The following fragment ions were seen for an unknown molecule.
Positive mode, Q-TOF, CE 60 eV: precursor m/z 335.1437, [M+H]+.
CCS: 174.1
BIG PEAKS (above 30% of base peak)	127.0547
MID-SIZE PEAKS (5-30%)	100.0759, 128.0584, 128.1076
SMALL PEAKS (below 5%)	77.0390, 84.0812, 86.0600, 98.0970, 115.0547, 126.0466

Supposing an [M+H]+ ion, M works out to 335.1437 - 1.0073 = 334.1364 Da.
Elemental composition C17H22N2O3S (+3.9 ppm, RDBE 8), picked from 60 formulas within 10 ppm.
Peak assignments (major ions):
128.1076 C7H14NO+, loss of C10H9NO2S
127.0547 C10H7+, loss of C7H16N2O3S
100.0759 C5H10NO+, loss of C12H13NO2S; methylene-morpholinium
84.0812 C5H10N+, loss of C12H13NO3S
In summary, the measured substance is CC(CN1CCOCC1)NS(=O)(=O)c1cccc2ccccc12, of composition C17H22N2O3S.
